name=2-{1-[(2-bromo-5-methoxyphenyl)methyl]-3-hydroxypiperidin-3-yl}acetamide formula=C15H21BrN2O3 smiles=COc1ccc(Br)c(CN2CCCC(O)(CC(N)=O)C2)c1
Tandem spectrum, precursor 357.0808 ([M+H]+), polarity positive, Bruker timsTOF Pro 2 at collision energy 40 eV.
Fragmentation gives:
120.058 (3), 168.965 (5), 198.976 (100), 294.049 (13), 339.070 (5)
CCS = 169.8
